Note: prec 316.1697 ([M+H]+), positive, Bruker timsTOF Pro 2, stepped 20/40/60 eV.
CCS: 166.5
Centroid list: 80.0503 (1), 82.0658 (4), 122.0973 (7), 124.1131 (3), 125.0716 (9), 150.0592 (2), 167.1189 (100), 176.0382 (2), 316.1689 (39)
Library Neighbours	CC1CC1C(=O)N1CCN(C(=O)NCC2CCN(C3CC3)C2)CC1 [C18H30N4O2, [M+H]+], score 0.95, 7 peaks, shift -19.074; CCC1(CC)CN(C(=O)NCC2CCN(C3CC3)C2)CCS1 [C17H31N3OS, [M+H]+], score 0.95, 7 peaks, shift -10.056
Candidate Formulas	C14H22F5NO (+0.9 ppm), C14H25N3O3S (+2.4 ppm), C15H26NO4P (+7.9 ppm); 29 CHNOPSFCl formulas within 10 ppm
Formula	C14H25N3O3S
Precursor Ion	C14H26N3O3S+
Fragments	167.1189 C9H15N2O+; 125.0716 C6H9N2O+; 122.0973 C8H12N+
Smiles	CS(=O)(=O)C1CCN(C(=O)NCC2CCN(C3CC3)C2)C1
Name	N-[(1-cyclopropylpyrrolidin-3-yl)methyl]-3-methanesulfonylpyrrolidine-1-carboxamide
